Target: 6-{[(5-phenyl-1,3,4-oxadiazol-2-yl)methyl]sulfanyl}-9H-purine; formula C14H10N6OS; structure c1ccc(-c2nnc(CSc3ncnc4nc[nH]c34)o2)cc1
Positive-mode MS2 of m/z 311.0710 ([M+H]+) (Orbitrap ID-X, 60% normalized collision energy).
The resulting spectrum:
77.038(7);95.049(14);103.054(33);105.033(100);111.001(5);
119.035(15);121.051(8);134.059(13);138.012(5);161.046(42);
163.007(6);165.023(48)
